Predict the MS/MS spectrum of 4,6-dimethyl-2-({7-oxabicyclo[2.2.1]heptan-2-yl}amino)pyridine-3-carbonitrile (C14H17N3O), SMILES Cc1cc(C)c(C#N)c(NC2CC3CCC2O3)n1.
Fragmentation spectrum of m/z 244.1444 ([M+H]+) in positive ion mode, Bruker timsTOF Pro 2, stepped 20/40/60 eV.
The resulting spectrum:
77.0388 (12, C6H5+), 79.0544 (9, C6H7+), 97.0651 (4, C6H9O+), 104.0497 (5, C7H6N+), 131.0612 (8, C8H7N2+), 133.0766 (2, C8H9N2+), 148.0875 (29, C8H10N3+), 149.0844 (3), 160.0879 (10, C9H10N3+), 162.1030 (3, C9H12N3+), 174.1031 (3, C10H12N3+), 188.1192 (2, C11H14N3+), 198.1031 (4, C12H12N3+), 200.1190 (5, C12H14N3+), 210.1047 (3, C13H12N3+), 211.1110 (5, C13H13N3+), 226.1346 (18, C14H16N3+), 244.1457 (100, C14H18N3O+)
CCS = 155.8
